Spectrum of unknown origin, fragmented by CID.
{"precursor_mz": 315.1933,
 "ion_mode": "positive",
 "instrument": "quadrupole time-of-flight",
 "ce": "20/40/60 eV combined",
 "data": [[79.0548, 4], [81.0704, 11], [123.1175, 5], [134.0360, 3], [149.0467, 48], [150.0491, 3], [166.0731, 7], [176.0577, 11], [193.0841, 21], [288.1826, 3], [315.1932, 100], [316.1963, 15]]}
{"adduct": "[M+H]+", "formula": "C16H22N6O", "smiles": "Cn1ncc(C(=O)NC2CCCC(C3CC3)C2)c1-n1cnnc1"}
